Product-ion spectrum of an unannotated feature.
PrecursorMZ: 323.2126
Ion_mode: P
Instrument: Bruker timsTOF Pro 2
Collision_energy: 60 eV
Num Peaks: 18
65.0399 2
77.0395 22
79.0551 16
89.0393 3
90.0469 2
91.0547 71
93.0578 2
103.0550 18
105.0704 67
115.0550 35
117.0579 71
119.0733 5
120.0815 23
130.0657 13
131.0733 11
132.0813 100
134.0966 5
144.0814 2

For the [M+H]+ case the neutral comes to 323.2126 - 1.0073 = 322.2053 Da.
Formula: C21H26N2O, +2.5 ppm, RDBE 10 (one of 17 candidates at 10 ppm).
Annotated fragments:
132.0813 C9H10N+, loss of C12H17NO
120.0815 C8H10N+, loss of C13H17NO
117.0579 C8H7N+, loss of C13H20NO
115.0550 C9H7+, loss of C12H20N2O
105.0704 C8H9+, loss of C13H18N2O
91.0547 C7H7+, loss of C14H20N2O; benzyl/tropylium
77.0395 C6H5+, loss of C15H22N2O; phenyl
Substructures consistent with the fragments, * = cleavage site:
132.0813 *c1cccc2c1CCN(*)C2
115.0550 *CCC(*)c1ccccc1
105.0704 *C(C)c1ccccc1
91.0547 *C(*)c1ccccc1
Annotation: c1ccc2c(c1NC(C)=O)CCN(CCC(C)c1ccccc1)C2, C21H26N2O
